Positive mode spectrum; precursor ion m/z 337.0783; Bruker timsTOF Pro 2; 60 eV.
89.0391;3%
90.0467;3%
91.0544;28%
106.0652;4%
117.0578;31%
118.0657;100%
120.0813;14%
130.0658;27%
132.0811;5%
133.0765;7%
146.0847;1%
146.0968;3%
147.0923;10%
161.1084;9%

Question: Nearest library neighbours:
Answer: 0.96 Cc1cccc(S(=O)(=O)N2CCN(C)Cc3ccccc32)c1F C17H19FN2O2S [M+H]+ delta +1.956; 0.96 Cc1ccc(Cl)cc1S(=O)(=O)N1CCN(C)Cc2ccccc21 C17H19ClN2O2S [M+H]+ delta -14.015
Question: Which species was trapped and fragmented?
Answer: [M+H]+
Question: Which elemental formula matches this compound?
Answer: C16H17ClN2O2S
Question: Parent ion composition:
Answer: C16H18ClN2O2S+
Question: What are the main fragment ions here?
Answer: 118.0657 C8H8N+, 117.0578 C8H7N+, 91.0544 C7H7+
Question: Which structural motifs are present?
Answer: tertiary amine, aniline nitrogen, sulfonamide, benzene ring, aryl chloride
Question: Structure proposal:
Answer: CN1CCN(S(=O)(=O)c2cccc(Cl)c2)c2ccccc2C1
Question: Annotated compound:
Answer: 1-(3-chlorobenzenesulfonyl)-4-methyl-2,3,4,5-tetrahydro-1H-1,4-benzodiazepine
